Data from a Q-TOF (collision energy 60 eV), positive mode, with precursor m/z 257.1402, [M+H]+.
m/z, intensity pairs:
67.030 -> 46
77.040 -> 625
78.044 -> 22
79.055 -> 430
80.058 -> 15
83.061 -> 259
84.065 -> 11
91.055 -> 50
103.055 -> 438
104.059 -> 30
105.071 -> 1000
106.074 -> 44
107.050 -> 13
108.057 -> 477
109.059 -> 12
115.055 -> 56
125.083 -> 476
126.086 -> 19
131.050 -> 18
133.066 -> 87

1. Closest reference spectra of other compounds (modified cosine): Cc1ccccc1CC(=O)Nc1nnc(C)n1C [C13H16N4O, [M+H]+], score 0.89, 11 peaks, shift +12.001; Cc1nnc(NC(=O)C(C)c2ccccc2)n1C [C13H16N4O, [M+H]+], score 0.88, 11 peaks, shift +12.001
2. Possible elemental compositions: C14H16N4O (+2.0 ppm), C8H18F2N4O3 (-6.9 ppm), C11H22F2O2S (+8.1 ppm); 14 CHNOPSFCl formulas within 10 ppm
3. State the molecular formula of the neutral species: C14H16N4O
4. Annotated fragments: 125.083 C5H9N4+; 108.057 C5H6N3+; 105.071 C8H9+; 103.055 C8H7+; 77.040 C6H5+
5. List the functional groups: benzene ring; pyrimidine
6. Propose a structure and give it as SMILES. Cc1cc(NC2CCOc3ccccc32)nc(N)n1
